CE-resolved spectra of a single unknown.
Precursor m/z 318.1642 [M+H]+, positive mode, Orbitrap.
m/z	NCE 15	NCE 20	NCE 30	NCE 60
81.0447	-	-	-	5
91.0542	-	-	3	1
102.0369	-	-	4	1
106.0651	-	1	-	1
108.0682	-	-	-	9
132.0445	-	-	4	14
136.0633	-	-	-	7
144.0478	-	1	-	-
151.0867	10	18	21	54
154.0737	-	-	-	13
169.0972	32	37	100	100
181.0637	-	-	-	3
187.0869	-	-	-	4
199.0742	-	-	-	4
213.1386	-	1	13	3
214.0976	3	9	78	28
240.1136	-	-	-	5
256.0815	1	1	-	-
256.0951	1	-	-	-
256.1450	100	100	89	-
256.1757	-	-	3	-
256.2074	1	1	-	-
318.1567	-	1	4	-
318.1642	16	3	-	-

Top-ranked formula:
C17H23N3OS
Structure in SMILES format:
CCSCc1cccc(NC(=O)c2cc(C(C)C)n(C)n2)c1
